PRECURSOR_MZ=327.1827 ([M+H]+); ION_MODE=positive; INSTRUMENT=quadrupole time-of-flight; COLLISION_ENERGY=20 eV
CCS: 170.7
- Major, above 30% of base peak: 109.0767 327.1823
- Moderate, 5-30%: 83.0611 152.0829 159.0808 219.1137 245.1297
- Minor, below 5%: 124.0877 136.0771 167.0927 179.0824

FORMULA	C18H22N4O2
SMILES	C#CCOc1cccc(C(C)NC(=O)NC(C)c2cnn(C)c2)c1
